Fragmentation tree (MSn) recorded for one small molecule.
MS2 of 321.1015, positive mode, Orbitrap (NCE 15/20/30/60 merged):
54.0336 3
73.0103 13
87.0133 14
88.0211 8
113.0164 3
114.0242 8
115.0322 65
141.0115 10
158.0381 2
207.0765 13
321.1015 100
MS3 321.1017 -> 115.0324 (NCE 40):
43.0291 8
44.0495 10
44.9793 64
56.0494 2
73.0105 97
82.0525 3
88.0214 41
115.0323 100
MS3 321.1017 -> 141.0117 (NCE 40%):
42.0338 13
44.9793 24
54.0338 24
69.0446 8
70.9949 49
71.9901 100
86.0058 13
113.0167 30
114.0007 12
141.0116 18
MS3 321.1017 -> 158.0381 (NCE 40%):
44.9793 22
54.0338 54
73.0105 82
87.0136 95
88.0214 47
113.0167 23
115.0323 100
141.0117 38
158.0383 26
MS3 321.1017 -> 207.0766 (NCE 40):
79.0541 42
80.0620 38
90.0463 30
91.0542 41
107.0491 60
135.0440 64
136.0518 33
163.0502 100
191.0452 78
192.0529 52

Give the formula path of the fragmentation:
C14H17N4O3S+ -(C10H10N2O3)-> C4H7N2S+
C14H17N4O3S+ -(C9H12N2O2)-> C5H5N2OS+
C14H17N4O3S+ -(C9H9NO2)-> C5H8N3OS+
C14H17N4O3S+ -(C4H6N2S)-> C10H11N2O3+
1. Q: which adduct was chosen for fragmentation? [M+H]+
2. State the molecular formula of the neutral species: C14H16N4O3S
3. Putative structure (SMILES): C(=O)(NN=Cc1cccc(OC)c1OC)c1sc(N)nc1C
